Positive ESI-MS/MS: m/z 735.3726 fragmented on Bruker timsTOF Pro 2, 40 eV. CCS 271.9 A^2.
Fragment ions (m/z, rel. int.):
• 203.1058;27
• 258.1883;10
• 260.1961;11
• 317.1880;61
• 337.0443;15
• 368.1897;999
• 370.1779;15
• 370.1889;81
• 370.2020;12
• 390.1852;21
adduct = [2M+H]+
formula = C19H29NO4S
rdbe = 6
smiles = c1cc(CNC(=O)CC(C)C2CCCCC2)ccc1S(=O)(=O)CCO
